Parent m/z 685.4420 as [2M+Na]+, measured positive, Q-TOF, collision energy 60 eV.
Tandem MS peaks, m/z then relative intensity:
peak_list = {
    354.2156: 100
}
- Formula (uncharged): C19H29N3O2
- Note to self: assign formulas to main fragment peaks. 354.2156 C19H29N3NaO2+
